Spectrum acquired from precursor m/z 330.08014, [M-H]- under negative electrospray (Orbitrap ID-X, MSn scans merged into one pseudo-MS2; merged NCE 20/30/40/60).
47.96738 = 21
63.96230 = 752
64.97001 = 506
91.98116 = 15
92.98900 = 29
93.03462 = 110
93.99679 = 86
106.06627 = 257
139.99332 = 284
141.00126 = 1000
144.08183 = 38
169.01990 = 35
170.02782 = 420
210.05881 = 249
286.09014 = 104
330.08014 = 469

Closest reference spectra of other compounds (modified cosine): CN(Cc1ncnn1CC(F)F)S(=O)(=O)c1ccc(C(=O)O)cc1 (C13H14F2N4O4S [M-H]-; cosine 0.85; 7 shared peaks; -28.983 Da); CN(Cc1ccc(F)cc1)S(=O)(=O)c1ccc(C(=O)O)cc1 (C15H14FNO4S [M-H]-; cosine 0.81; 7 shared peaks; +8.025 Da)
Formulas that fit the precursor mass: C12H24Cl2NO3P (+1.0 ppm), C17H17NO4S (-1.2 ppm), C10H23ClN3O3PS (-3.7 ppm), C9H17Cl2F2N7 (-5.0 ppm); 35 CHNOPSFCl formulas within 5 ppm
Based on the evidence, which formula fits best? C17H17NO4S
Which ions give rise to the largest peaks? 141.00126 C6H5O2S-; 64.97001 HO2S-; 63.96230 O2S-
Structure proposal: CN(C1CCc2ccccc21)S(=O)(=O)c1ccc(C(=O)O)cc1
